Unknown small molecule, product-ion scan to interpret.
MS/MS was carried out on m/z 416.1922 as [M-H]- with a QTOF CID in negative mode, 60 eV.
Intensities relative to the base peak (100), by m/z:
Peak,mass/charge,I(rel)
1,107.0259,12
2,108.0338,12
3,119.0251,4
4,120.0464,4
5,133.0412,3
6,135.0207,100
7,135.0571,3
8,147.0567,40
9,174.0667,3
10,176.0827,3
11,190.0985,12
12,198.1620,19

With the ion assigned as [M-H]-, the free molecule has mass 416.1922 + 1.0073 = 417.1995.
Q: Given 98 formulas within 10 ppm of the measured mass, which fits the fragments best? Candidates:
C18H26F3N5O3 +1.7 ppm, 100%
C14H28N9O4P -1.7 ppm, 100%
C15H31Cl2F2N7 +2.1 ppm, 100%
C20H27N5O5 -4.2 ppm, 100%
Tie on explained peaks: C18H26F3N5O3 vs C20H27N5O5. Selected C18H26F3N5O3 at +1.7 ppm, RDBE 7.
Explaining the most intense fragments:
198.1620 C10H20N3O-, loss of C8H5F3N2O2
190.0985 C10H12N3O-, loss of C8H13F3N2O2
176.0827 C9H10N3O-, loss of C9H15F3N2O2
147.0567 C8H7N2O-, loss of C10H18F3N3O2
133.0412 C7H5N2O-, loss of C11H20F3N3O2
119.0251 C6H3N2O-, loss of C12H22F3N3O2
ID: CCC(C)NC(=O)CN1CCN(C(=O)Nc2ccc(OCC(F)(F)F)nc2)CC1  FORMULA: C18H26F3N5O3
